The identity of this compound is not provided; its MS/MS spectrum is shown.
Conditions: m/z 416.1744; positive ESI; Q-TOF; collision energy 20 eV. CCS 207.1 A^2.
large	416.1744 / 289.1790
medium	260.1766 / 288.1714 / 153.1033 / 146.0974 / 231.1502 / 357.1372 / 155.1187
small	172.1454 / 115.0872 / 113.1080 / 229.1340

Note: [M+H]+ assumed; M = 416.1744 - 1.0073 = 415.1671 Da.
Considering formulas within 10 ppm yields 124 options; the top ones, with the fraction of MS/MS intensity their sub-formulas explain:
C17H23F2N5O5 +1.0 ppm, 100%
C20H25N5O3S -1.7 ppm, 100%
C22H26ClN3O3 +2.1 ppm, 100%
No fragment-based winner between C22H26ClN3O3 and C17H23F2N5O5; C22H26ClN3O3 is assigned (+2.1 ppm, RDBE 11).
Annotated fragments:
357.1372 C20H22ClN2O2+, loss of C2H5NO
288.1714 C16H22N3O2+, loss of C6H5ClO
260.1766 C15H22N3O+, loss of C7H5ClO2
155.1187 C8H15N2O+, loss of C14H12ClNO2
153.1033 C8H13N2O+, loss of C14H14ClNO2
146.0974 C10H12N+, loss of C12H15ClN2O3
Fragment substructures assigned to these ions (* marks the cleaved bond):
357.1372 *CN1CCC(NC(=O)C(Oc2ccc(Cl)cc2)c2ccccc2)CC1
288.1714 *C(C(=O)NC1CCN(CC(=O)NC)CC1)c1ccccc1
155.1187 *C1CCN(CC(=O)NC)CC1
153.1033 *C1CCN(CC(=O)NC)CC1
These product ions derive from CNC(=O)CN1CCC(NC(=O)C(Oc2ccc(Cl)cc2)c2ccccc2)CC1, molecular formula C22H26ClN3O3.
